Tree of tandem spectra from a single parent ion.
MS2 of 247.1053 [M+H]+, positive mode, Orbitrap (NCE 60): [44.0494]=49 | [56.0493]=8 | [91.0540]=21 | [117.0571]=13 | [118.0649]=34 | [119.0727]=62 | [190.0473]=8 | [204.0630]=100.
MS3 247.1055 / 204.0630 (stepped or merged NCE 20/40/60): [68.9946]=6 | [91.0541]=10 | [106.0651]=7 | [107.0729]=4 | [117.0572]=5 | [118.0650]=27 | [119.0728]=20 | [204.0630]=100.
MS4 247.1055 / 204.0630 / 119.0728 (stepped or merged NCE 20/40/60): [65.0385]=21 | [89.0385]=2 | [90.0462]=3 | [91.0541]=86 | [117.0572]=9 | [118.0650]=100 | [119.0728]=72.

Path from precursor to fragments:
C11H14F3N2O+, minus C2H5N gives C9H9F3NO+, minus CF3O gives C8H9N+
{"formula": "C11H13F3N2O", "smiles": "C1CNCCN1c1ccc(OC(F)(F)F)cc1"}
